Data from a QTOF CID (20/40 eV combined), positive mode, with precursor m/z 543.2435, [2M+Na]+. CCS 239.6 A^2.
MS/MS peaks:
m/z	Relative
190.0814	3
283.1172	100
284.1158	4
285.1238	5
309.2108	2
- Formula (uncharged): C13H16N4O2
